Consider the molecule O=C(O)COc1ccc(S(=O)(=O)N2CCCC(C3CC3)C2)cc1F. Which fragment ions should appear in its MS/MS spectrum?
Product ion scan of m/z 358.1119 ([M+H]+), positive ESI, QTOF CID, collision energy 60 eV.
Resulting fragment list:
|mass/charge|abundance %|Ion|
|:---|:---|:---|
|139.019|7|C7H4FO2+|
|127.020|53||
|124.112|12|C8H14N+|
|123.024|34|C7H4FO+|
|107.013|9||
|99.024|17||
|96.081|100|C6H10N+|
|95.029|60|C6H4F+|
|93.014|20|C6H2F+|
|84.080|14|C5H10N+|
|82.065|20|C5H8N+|
|81.058|6|C5H7N+|
|79.054|7|C6H7+|
|77.038|7|C6H5+|
|75.023|18|C6H3+|
|68.050|10|C4H6N+|
